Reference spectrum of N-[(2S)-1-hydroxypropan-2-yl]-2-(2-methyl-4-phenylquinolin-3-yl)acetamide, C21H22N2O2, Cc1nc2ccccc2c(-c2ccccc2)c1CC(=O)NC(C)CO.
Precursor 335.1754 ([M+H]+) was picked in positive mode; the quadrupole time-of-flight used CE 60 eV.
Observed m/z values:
115.055 6
204.085 3
215.086 5 C17H11+
216.083 7 C16H10N+
217.090 73 C16H11N+
230.097 23 C17H12N+
231.105 30 C17H13N+
232.113 100 C17H14N+
260.109 5 C18H14NO+
